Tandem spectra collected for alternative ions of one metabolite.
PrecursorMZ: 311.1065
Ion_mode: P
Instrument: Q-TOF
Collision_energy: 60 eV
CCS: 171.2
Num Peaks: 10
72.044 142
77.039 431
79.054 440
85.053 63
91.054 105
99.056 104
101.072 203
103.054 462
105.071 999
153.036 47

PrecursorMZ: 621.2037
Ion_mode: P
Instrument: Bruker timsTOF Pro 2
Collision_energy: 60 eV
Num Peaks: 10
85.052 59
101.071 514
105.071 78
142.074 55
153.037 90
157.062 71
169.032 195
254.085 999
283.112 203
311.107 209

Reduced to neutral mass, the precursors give 310.0992 from 311.1065 as [M+H]+; 310.0982 from 621.2037 as [2M+H]+.
{"formula": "C14H18N2O4S", "fragments": "from the [M+H]+ precursor, 105.071 C8H9+; 103.054 C8H7+; 101.072 C4H9N2O+; 77.039 C6H5+; 72.044 C3H6NO+", "smiles": "Cc1ccc(S(=O)(=O)CC(=O)N2CCNC(=O)C2)cc1C"}
